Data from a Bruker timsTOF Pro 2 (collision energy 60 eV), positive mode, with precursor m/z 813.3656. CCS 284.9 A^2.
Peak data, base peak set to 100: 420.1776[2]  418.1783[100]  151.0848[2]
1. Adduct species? [2M+Na]+
2. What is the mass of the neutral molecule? 395.1879
3. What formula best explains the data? C19H29N3O4S
4. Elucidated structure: Cc1ccc(S(=O)(=O)NC(CC(C)C)C(=O)NC2CCCCNC2=O)cc1
